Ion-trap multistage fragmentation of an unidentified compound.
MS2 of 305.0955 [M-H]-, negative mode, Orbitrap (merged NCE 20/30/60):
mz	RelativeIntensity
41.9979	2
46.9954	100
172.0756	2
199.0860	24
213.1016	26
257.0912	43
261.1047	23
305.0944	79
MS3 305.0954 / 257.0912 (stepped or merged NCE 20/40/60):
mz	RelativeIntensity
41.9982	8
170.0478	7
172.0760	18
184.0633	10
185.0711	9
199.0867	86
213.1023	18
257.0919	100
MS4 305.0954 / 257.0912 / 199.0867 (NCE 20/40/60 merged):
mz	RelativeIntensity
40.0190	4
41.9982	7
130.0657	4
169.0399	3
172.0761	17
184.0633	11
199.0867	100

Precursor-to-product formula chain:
C15H17N2O3S-, minus CH4S gives C14H13N2O3-, minus C2H2O2 gives C12H11N2O-
Question: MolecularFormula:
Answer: C15H18N2O3S
Question: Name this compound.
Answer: EiM08-36790
Question: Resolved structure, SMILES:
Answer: CSCCC(NC(=O)c1ccc2ccn(C)c2c1)C(=O)O
